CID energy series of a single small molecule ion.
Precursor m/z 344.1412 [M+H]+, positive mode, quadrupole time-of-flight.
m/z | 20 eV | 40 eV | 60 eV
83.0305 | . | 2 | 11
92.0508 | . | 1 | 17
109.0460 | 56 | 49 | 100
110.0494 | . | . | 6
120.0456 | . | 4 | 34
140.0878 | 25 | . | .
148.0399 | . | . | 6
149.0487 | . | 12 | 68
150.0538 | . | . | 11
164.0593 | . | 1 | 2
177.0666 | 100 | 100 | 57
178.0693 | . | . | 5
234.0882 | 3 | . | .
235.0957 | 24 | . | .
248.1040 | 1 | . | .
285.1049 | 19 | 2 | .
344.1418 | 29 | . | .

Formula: C18H18FN3O3
Smiles: c1cc(F)ccc1CN(C)C(=O)CNc1ccc2oc(=O)n(C)c2c1
